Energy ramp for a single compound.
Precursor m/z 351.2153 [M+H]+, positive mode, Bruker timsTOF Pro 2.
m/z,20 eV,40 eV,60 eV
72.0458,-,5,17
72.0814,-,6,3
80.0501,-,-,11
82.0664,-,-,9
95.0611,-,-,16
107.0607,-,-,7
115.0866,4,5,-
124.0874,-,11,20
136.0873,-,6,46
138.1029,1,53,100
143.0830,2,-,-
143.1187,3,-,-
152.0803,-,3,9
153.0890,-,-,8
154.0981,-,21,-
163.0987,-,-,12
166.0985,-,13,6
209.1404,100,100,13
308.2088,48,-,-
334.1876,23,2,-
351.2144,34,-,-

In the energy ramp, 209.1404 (C10H17N4O+) starts as the base peak and 138.1029 (C7H12N3+) ends as it.
Question: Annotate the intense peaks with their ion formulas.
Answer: 334.1876 C16H24N5O3+; 308.2088 C15H26N5O2+; 209.1404 C10H17N4O+; 166.0985 C8H12N3O+; 163.0987 C8H11N4+; 154.0981 C7H12N3O+; 138.1029 C7H12N3+; 136.0873 C7H10N3+
Question: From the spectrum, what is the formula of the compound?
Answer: C16H26N6O3
Question: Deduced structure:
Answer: CCCC(NC(N)=O)C(=O)N1CCOC(c2ccnc(N(C)C)n2)C1
